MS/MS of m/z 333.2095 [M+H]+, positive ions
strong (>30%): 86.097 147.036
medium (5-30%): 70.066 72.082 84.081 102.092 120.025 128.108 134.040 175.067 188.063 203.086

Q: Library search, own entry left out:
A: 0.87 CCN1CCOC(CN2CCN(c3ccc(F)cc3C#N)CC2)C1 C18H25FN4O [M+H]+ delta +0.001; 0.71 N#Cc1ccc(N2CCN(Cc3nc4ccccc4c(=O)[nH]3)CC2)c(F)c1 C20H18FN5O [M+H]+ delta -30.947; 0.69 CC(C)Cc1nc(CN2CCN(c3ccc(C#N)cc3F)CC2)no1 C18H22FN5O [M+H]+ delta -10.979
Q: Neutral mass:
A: 332.2012
Q: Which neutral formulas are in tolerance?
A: C20H29ClN2 (+0.9 ppm), C18H25FN4O (+3.0 ppm), C19H34Cl2 (-4.6 ppm), C13H28N6O2S (+8.4 ppm); 21 CHNOPSFCl formulas within 10 ppm
Q: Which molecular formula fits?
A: C18H25FN4O
Q: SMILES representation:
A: CCN1CCOC(CN2CCN(c3ccc(C#N)cc3F)CC2)C1
Q: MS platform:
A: Bruker timsTOF Pro 2
Q: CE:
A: 60 eV
Q: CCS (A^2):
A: 186.6
